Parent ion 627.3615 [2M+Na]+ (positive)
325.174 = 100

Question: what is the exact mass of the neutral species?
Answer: 302.1855
Question: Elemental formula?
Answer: C15H22N6O
Question: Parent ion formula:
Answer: C30H44N12NaO2+
Question: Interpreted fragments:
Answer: 325.174 C15H22N6NaO+
Question: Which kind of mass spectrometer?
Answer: Bruker timsTOF Pro 2
Question: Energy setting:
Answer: 20 eV
Question: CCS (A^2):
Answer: 247.6
